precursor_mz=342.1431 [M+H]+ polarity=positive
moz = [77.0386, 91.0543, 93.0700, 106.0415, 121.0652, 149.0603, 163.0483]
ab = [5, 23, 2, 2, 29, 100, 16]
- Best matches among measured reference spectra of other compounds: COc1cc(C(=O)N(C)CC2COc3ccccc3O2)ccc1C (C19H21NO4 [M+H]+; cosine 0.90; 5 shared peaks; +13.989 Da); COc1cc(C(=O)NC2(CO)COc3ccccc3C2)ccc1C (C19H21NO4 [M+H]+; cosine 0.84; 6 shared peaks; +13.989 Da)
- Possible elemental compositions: C12H28N3O2PS2 (-0.7 ppm), C7H20F4N7O2P (+1.8 ppm), C16H18F3N3O2 (+2.1 ppm); 58 CHNOPSFCl formulas within 10 ppm
- Best-fit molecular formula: C16H18F3N3O2
- Telltale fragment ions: 77.0386 = phenyl
- Annotated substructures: amide; methoxy; benzene ring; imidazole; trifluoromethyl
- Output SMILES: COc1cc(C(=O)N(C)Cc2nccn2CC(F)(F)F)ccc1C
- Which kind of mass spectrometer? Bruker timsTOF Pro 2
- CE: 40 eV
- CCS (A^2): 178.6
